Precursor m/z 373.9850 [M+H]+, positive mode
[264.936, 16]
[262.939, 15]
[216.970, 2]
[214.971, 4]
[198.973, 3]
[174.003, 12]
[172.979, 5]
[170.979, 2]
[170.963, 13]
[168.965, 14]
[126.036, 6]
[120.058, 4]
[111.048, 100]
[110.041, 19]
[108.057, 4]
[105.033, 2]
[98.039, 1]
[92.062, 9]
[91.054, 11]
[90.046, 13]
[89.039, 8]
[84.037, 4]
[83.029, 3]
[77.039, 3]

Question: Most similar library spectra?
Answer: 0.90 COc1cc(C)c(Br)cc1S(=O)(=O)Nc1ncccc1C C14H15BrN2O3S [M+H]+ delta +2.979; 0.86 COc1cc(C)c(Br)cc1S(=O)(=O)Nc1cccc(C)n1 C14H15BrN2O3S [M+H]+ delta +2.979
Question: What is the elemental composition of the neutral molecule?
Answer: C14H13BrFNO3S
Question: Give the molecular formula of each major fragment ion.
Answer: 262.939 C8H8BrO3S+, 110.041 C6H5FN+, 90.046 C7H6+
Question: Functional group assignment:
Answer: methoxy; aniline nitrogen; sulfonamide; benzene ring; aryl fluoride; aryl bromide
Question: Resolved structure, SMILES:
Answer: COc1cc(C)c(Br)cc1S(=O)(=O)Nc1ccc(F)cc1
Question: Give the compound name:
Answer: 5-bromo-N-(4-fluorophenyl)-2-methoxy-4-methylbenzene-1-sulfonamide
Question: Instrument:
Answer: Bruker timsTOF Pro 2
Question: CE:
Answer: 20/40/60 eV combined
Question: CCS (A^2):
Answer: 169.3
